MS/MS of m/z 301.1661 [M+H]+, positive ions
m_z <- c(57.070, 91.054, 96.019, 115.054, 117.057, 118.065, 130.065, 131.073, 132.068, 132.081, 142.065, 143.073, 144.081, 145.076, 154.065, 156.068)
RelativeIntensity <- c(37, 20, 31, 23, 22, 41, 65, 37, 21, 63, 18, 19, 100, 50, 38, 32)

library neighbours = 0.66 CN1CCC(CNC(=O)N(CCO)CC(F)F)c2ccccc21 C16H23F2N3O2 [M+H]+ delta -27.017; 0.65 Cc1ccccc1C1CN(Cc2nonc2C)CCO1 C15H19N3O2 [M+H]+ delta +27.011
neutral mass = 300.1586
candidate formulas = C16H20N4O2 (+0.7 ppm), C12H25FO7 (+1.3 ppm), C13H24ClF3N2 (+2.7 ppm), C8H24N6O4S (+2.8 ppm), C11H21ClN8 (+3.5 ppm); 13 CHNOPSFCl formulas within 5 ppm
formula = C16H20N4O2
smiles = CC(C)(C)n1cc(C(=O)N2CC(CO)c3ccccc32)nn1
instrument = Orbitrap ID-X
collision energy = NCE 60
